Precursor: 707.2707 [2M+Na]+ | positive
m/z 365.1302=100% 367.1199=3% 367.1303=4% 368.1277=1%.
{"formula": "C19H22N2O2S", "instrument": "Bruker timsTOF Pro 2", "collision_energy": "40 eV", "ccs": "252.4"}
